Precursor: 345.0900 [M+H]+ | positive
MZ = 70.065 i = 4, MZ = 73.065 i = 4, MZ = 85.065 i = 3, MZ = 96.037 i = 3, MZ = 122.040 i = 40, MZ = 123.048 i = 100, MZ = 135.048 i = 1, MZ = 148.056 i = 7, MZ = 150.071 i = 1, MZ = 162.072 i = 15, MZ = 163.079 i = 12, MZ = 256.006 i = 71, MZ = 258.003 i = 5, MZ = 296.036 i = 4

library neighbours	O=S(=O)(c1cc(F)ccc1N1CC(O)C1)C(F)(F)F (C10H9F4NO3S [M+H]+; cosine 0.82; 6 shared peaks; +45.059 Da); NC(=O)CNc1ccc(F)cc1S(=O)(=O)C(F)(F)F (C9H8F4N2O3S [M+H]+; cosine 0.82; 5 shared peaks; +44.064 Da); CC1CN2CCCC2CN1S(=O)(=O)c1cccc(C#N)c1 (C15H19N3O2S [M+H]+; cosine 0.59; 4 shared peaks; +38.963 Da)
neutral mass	344.0818
formula	C12H16F4N2O3S
precursor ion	C12H17F4N2O3S+
rdbe	4
smiles	COCC(C)(N)CNc1ccc(F)cc1S(=O)(=O)C(F)(F)F
name	N1-(4-fluoro-2-trifluoromethanesulfonylphenyl)-3-methoxy-2-methylpropane-1,2-diamine
instrument	Bruker timsTOF Pro 2
collision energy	40 eV
ccs	166.8
